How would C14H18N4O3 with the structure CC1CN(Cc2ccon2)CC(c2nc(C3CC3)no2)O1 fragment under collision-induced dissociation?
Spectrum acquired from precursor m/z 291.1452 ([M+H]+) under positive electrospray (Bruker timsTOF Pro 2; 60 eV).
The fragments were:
strong (>30%): 70.029 [C3H4NO+] 112.076 [C6H10NO+]
medium (5-30%): 68.049 [C4H6N+] 70.065 [C4H8N+] 80.049 [C5H6N+] 82.029 [C4H4NO+] 82.065 [C5H8N+] 84.044 [C4H6NO+] 84.081 [C5H10N+] 94.065 [C6H8N+] 99.068 111.056 [C5H7N2O+]
